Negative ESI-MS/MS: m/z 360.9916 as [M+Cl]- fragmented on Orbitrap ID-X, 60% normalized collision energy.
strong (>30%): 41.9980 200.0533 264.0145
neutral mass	326.0225
candidate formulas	C14H12Cl2N2O3 (-0.9 ppm), C8H12ClF4N2O3P (+3.6 ppm), C18H11FOS2 (-4.1 ppm); 56 CHNOPSFCl formulas within 5 ppm
formula	C14H12Cl2N2O3
fragments	41.9980 CNO-
smiles	O=C(NCCNC(=O)c1ccc(Cl)cc1Cl)c1ccco1
name	N-(2-{[(2,4-dichlorophenyl)carbonyl]amino}ethyl)furan-2-carboxamide
